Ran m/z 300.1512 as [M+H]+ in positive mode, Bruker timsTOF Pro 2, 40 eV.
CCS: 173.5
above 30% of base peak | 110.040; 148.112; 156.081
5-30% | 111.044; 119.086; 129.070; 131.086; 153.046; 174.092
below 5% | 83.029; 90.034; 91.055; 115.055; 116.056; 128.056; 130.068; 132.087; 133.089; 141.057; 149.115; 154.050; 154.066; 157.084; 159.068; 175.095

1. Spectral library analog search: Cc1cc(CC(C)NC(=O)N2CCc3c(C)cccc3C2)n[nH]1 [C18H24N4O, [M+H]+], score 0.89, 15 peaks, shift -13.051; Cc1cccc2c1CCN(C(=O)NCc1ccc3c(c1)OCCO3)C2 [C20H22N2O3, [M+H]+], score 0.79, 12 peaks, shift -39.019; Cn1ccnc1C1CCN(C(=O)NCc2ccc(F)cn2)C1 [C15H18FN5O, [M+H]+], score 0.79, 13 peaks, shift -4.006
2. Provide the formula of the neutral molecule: C17H18FN3O
3. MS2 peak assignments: 174.092 C11H12NO+; 156.081 C11H10N+; 153.046 C7H6FN2O+; 148.112 C10H14N+; 110.040 C6H5FN+
4. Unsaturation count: 10
5. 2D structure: Cc1ccc2c(c1)CCN(C(=O)NCc1ncccc1F)C2
